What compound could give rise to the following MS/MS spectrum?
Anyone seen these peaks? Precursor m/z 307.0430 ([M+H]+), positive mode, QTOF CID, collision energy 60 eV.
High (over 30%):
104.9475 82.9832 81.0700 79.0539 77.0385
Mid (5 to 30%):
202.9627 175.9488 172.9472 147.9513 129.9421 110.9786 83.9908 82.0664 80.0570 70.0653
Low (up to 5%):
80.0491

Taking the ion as [M+H]+, the neutral mass is 307.0430 - 1.0073 = 306.0357 Da.
Of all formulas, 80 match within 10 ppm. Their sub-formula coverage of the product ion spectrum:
C11H10N6OS2 -0.1 ppm, 90%
C11H16ClN2O2PS -0.5 ppm, 90%
C8H11FN6O2S2 -3.8 ppm, 95%
C10H14N2O5S2 +4.3 ppm, 97%
Rather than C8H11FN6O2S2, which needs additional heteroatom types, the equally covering C10H14N2O5S2 is selected (+4.3 ppm, RDBE 5).
Formulas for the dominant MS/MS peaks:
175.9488 C4H2NO3S2+, loss of C6H13NO2
129.9421 C3NOS2+, loss of C7H15NO4
110.9786 C4HNOS+, loss of C6H14NO4S
83.9908 C3H2NS+, loss of C7H13NO5S
82.9832 C3HNS+, loss of C7H14NO5S
82.0664 C5H8N+, loss of C5H7NO5S2
81.0700 C6H9+, loss of C4H6N2O5S2
79.0539 C6H7+, loss of C4H8N2O5S2
70.0653 C4H8N+, loss of C6H7NO5S2
Cleaved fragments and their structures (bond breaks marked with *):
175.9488 *C(=O)c1nscc1S(*)(=O)=O
110.9786 *C(=O)c1nscc1*
83.9908 *c1csnc1*
82.9832 *c1csnc1*
Spectrum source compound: O=C(O)c1nscc1S(=O)(=O)NCC1CCCOC1, C10H14N2O5S2.
